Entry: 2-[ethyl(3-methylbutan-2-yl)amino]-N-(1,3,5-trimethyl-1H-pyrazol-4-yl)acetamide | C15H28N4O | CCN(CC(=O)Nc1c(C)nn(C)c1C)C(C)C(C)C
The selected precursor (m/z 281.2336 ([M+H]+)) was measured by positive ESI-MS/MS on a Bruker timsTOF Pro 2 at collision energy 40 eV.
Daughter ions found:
Small (≤ 5 %): 71.0862 [C5H11+],82.0652 [C5H8N+],111.0799 [C7H11O+],166.0973 [C8H12N3O+],211.1554 [C10H19N4O+]. Medium (5–30 %): 95.0610 [C5H7N2+],128.1437 [C8H18N+],138.1032 [C7H12N3+],154.0983 [C7H12N3O+]. Large (> 30 %): 109.0769 [C6H9N2+],126.1034 [C6H12N3+].
CCS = 168.5
